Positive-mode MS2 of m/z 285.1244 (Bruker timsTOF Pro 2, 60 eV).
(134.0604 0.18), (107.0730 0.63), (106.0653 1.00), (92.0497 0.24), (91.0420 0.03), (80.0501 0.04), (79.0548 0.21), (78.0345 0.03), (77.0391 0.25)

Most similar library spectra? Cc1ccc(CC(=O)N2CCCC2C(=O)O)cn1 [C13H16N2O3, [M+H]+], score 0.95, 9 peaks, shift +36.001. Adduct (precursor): [M+H]+. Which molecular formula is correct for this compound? C16H16N2O3. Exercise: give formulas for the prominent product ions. 134.0604 C8H8NO+, 107.0730 C7H9N+, 106.0653 C7H8N+, 92.0497 C6H6N+, 91.0420 C6H5N+, 80.0501 C5H6N+, 79.0548 C6H7+, 77.0391 C6H5+. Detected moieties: carboxylic acid, amide, benzene ring, pyridine. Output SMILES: c1nc(C)ccc1CC(=O)Nc1ccc(C(=O)O)c(C)c1. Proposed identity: 2-methyl-4-[2-(6-methylpyridin-3-yl)acetamido]benzoic acid.
